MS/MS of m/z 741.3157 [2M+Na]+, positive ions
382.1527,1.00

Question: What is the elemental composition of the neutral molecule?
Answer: C22H21N3O2
Question: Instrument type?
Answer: Bruker timsTOF Pro 2
Question: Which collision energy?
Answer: 40 eV
Question: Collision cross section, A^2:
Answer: 274.9
